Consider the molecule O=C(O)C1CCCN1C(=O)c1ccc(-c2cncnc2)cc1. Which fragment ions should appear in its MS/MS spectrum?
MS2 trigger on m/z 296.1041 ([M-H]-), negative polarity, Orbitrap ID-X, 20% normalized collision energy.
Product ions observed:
66.034 24
96.045 32
155.061 237
173.071 999
196.087 223
222.103 66
224.082 118
224.118 142
250.098 104
252.113 517
296.103 758
